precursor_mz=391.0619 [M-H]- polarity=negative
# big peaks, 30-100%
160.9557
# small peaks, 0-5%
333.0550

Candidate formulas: C16H6F2N10O (-0.6 ppm), C19H18Cl2N2O3 (-0.7 ppm), C19H5FN10 (+2.3 ppm), C12H18Cl2N8OS (-2.4 ppm), C12H23Cl2FN4OS2 (+4.4 ppm); 101 CHNOPSFCl formulas within 5 ppm. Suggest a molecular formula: C19H18Cl2N2O3. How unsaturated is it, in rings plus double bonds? 11. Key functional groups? amide; lactam; benzene ring; aryl chloride. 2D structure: c1(N2CCCCC2=O)cccc(NC(=O)COc2ccc(Cl)cc2Cl)c1. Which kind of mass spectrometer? Orbitrap ID-X. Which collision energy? NCE 30%.
